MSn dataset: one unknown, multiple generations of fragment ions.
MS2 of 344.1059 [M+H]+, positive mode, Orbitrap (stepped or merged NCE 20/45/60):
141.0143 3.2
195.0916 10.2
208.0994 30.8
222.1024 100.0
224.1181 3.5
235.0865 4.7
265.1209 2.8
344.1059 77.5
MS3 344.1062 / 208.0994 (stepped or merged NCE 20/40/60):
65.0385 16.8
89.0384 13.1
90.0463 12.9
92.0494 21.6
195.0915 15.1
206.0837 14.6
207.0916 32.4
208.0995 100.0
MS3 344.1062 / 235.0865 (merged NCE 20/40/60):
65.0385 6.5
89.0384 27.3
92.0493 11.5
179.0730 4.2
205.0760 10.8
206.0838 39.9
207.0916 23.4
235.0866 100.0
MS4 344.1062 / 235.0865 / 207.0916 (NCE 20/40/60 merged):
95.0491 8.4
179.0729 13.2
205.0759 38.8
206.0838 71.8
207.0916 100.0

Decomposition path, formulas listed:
C17H18N3O3S+, minus C2H7NO2S gives C15H11N2O+, minus CO gives C14H11N2+
FORMULA: C17H17N3O3S
SMILES: CS(=O)(=O)CC(=O)NCc1ccc(-n2cnc3ccccc32)cc1
